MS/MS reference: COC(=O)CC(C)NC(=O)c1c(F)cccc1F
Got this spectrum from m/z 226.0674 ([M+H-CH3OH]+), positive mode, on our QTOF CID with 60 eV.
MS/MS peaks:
strong (>30%): 113.020 [C6H3F2+] 141.015 [C7H3F2O+]
medium (5-30%): 63.023 93.014 [C6H2F+]
weak (<5%): 100.019 120.026
